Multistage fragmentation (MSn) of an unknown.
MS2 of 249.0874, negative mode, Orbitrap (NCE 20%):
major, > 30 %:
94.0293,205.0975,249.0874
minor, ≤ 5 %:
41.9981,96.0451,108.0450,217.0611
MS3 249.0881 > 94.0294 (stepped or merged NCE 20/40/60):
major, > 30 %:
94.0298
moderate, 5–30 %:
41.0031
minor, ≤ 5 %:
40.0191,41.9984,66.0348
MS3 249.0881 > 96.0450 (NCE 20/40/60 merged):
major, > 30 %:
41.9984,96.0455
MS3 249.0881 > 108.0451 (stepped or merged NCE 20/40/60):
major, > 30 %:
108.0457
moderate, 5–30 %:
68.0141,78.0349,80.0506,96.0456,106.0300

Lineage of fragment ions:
C12H13N2O4- -(C7H9NO3)-> C5H4NO-
C12H13N2O4- -(C7H7NO3)-> C5H6NO-
C12H13N2O4- -(C6H7NO3)-> C6H6NO-
adduct	[M-H]-
formula	C12H14N2O4
smiles	C1CN(C(=O)c2cccnc2OC)CC1C(=O)O
